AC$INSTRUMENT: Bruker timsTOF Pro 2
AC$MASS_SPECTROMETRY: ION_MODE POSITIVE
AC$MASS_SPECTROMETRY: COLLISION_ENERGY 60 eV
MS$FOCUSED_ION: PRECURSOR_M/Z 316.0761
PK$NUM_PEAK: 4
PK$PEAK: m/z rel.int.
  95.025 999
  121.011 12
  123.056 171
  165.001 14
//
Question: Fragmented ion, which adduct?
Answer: [M+H]+
Question: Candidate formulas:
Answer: C12H20ClF2NS2 (-1.8 ppm), C14H18ClNO3S (-2.4 ppm), C13H7F2N7O (+2.6 ppm), C15H13N3O3S (+3.4 ppm); 63 CHNOPSFCl formulas within 10 ppm
Question: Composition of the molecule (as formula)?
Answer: C15H13N3O3S
Question: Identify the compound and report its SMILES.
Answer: CCn1cc(C(=O)Nc2ccc3sc(C(=O)O)cc3c2)cn1
